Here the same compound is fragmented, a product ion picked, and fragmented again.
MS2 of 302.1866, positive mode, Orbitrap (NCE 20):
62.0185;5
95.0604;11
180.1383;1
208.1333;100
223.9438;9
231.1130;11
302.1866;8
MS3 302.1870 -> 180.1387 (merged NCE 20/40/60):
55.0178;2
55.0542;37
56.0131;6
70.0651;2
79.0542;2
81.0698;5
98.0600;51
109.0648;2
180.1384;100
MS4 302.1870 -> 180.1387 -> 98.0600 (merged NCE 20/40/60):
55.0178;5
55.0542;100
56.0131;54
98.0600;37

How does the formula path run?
C17H24N3O2+ -(C6H6N2O)-> C11H18NO+ -(C6H10)-> C5H8NO+
1. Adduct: [M+H]+
2. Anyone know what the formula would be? C17H23N3O2
3. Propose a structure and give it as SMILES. O=C(Nc1ccncc1)C1CCCCC1C(=O)N1CCCC1
